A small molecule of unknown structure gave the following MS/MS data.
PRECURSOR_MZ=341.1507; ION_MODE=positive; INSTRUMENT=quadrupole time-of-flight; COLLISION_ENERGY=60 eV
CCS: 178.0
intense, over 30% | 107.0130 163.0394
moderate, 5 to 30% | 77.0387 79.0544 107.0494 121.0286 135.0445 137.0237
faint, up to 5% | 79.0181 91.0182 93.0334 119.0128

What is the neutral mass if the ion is [M+H]+? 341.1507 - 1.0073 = 340.1434 Da.
Accurate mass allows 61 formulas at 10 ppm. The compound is C19H20N2O4 (+3.3 ppm, 11 rings plus double bonds).
So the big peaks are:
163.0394 C9H7O3+, loss of C10H14N2O
137.0237 C7H5O3+, loss of C12H16N2O
135.0445 C8H7O2+, loss of C11H14N2O2
121.0286 C7H5O2+, loss of C12H16N2O2
107.0494 C7H7O+, loss of C12H14N2O3
107.0130 C6H3O2+, loss of C13H18N2O2
79.0544 C6H7+, loss of C13H14N2O4
79.0181 C5H3O+, loss of C14H18N2O3
77.0387 C6H5+, loss of C13H16N2O4; phenyl
Q: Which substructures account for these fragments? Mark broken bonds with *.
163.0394 *C(=O)c1cccc2c1OCCO2
135.0445 *c1cccc2c1OCCO2
79.0544 *c1ccccc1*
77.0387 *c1ccccc1*
Solution: N-[2-(morpholin-4-yl)phenyl]-2,3-dihydro-1,4-benzodioxine-5-carboxamide (C19H20N2O4), SMILES O=C(Nc1ccccc1N1CCOCC1)c1cccc2c1OCCO2.
